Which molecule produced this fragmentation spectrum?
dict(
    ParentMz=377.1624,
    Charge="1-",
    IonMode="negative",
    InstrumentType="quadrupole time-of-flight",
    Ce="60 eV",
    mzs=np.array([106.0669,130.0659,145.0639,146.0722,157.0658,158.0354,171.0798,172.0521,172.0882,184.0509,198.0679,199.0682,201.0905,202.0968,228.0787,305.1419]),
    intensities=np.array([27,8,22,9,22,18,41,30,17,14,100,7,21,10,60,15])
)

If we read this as [M-H]-, the neutral should be 377.1624 + 1.0073 = 378.1697 Da.
87 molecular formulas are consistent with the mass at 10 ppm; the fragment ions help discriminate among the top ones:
C14H22N10OS -0.5 ppm, 100%
C21H22N4O3 +1.3 ppm, 98%
C18H23FN4O4 -1.7 ppm, 100%
C19H27N2O4P -3.1 ppm, 100%
C15H23N8O2P +4.0 ppm, 100%
Tied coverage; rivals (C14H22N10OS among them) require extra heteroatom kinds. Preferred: C21H22N4O3, +1.3 ppm, RDBE 13.
Observed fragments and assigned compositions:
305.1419 C18H17N4O-, loss of C3H4O2
228.0787 C12H10N3O2-, loss of C9H11NO
198.0679 C11H8N3O-, loss of C10H13NO2
172.0882 C10H10N3-, loss of C11H11NO3
172.0521 C9H6N3O-, loss of C12H15NO2
158.0354 C8H4N3O-, loss of C13H17NO2
106.0669 C7H8N-, loss of C14H13N3O3
Likely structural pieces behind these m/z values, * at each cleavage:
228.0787 *C(=O)Nc1ccc2[nH]c(C3CCCO3)nc2c1
158.0354 *C(=O)Nc1ccc2[nH]c(*)nc2c1
106.0669 *Nc1cccc(*)c1C
Result: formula C21H22N4O3, SMILES CC(=O)Nc1cccc(C(=O)Nc2ccc3[nH]c(C4CCCO4)nc3c2)c1C
Note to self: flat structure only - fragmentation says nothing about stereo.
